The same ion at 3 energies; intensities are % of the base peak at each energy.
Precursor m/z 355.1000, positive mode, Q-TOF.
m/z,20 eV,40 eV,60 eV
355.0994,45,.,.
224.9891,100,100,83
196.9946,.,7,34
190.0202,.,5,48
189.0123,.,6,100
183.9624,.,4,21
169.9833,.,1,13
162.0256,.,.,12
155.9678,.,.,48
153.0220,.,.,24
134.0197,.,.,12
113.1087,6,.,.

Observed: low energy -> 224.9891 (C9H6ClN2OS+) base peak; high energy -> 189.0123 (C9H5N2OS+) base peak.
Q: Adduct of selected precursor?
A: [M+H]+
Q: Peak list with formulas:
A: 224.9891 C9H6ClN2OS+; 196.9946 C8H6ClN2S+; 189.0123 C9H5N2OS+
Q: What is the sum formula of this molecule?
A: C15H19ClN4O2S
Q: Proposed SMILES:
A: Cn1cc(C(=O)N2CCN(CCO)CC2)c(-c2ccc(Cl)s2)n1
Q: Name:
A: 2-{4-[3-(5-chlorothiophen-2-yl)-1-methyl-1H-pyrazole-4-carbonyl]piperazin-1-yl}ethan-1-ol
